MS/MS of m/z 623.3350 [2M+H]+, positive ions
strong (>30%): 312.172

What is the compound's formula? C18H21N3O2. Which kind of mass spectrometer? Bruker timsTOF Pro 2. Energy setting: 20 eV. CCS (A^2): 230.8.
